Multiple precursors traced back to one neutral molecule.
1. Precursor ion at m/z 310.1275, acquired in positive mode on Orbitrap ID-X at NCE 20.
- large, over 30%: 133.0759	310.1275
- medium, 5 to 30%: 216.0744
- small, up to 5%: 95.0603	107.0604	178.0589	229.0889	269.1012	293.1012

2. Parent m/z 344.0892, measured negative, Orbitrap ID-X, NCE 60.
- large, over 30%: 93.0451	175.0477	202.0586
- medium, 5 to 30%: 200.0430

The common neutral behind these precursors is 309.1202 from 310.1275 as [M+H]+, 309.1198 from 344.0892 as [M+Cl]-.
1. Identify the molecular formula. C14H14F3N5
2. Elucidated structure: N1(c2ccccn2)CC(Nc2cc(C(F)(F)F)nc(C)n2)C1
